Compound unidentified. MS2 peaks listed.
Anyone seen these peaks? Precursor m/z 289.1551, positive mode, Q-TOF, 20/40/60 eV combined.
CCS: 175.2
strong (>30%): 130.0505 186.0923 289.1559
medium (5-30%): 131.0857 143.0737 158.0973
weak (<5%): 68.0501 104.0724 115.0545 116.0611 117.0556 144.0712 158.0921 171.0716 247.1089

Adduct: [M+H]+
Which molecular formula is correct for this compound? C16H20N2O3
Identify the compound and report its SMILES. CC(C)c1ccc2cc(C(=O)N3CC(O)C(O)C3)[nH]c2c1
